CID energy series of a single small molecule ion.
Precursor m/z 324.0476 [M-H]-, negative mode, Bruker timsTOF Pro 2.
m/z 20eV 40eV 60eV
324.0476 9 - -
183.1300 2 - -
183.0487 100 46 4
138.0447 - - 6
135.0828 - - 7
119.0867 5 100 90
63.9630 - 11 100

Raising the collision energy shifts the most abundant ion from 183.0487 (C9H11O2S-) to 63.9630 (O2S-).
Annotate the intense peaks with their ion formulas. 183.0487 C9H11O2S-; 119.0867 C9H11-; 63.9630 O2S-
Formula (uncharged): C15H16ClNO3S
Write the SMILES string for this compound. Cc1cc(C)c(S(=O)(=O)Nc2cc(Cl)ccc2O)c(C)c1
